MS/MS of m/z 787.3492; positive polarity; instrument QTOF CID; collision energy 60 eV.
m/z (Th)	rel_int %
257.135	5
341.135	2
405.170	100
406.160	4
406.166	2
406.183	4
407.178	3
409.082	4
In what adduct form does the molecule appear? [2M+Na]+. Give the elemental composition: C21H23FN4O2. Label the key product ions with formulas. 405.170 C21H23FN4NaO2+.
